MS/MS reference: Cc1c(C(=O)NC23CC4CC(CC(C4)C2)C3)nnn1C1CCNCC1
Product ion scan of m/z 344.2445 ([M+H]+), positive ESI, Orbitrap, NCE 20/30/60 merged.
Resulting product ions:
strong (>30%): 135.1167 [C10H15+] 344.2438 [C19H30N5O+]
medium (5-30%): 56.0493 [C3H6N+] 82.0650 [C5H8N+] 84.0806 [C5H10N+] 127.1229 165.1023 233.1651
